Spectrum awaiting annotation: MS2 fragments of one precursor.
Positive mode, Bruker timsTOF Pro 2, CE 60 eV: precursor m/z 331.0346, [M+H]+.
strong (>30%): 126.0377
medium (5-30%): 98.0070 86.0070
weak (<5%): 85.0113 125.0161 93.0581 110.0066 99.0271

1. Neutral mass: 330.0263
2. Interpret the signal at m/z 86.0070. C3H4NS+
3. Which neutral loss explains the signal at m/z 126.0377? C7H8ClNO2S
4. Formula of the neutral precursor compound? C13H15ClN2O2S2
5. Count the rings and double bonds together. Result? 7
6. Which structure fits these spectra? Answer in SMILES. Cc1ccc(S(=O)(=O)NC(C)(C)c2nccs2)cc1Cl
